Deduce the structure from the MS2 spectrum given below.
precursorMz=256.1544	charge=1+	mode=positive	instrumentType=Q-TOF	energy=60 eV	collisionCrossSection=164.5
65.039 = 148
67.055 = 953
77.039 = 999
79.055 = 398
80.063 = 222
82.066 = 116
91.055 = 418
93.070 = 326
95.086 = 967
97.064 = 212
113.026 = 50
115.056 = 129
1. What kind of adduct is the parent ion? [M+H]+
2. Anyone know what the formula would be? C13H21NO4
3. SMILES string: C1(NC(=O)C2CC2C(=O)O)CC(C)(OC)C1(C)C
